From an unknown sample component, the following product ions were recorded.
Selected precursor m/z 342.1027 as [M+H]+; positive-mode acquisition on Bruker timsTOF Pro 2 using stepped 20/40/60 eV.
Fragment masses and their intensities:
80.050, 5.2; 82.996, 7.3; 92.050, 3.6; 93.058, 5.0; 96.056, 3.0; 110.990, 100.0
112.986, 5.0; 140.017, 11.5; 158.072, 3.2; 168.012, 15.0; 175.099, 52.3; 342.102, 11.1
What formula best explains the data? C16H15N5O2S. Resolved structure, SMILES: c1(C(=O)NCC(=O)Nc2cnn(Cc3ccncc3)c2)ccsc1. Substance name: N-{1-[(pyridin-4-yl)methyl]-1H-pyrazol-4-yl}-2-[(thiophen-3-yl)formamido]acetamide.
